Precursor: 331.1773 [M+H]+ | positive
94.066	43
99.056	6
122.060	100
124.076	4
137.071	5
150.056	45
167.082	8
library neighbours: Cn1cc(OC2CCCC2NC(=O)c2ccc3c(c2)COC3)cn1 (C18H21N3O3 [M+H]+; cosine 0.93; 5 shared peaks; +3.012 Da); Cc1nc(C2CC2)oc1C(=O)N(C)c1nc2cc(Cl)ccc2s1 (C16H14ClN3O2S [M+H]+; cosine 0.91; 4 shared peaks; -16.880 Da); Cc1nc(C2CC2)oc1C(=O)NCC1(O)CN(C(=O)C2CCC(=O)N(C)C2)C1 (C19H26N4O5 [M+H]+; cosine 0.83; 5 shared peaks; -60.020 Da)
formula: C17H22N4O3
fragments: 150.056 C8H8NO2+; 122.060 C7H8NO+; 94.066 C6H8N+
smiles: Cc1nc(C2CC2)oc1C(=O)NC1CCCC1Oc1cnn(C)c1
instrument: Bruker timsTOF Pro 2
collision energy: 40 eV
ccs: 182.5
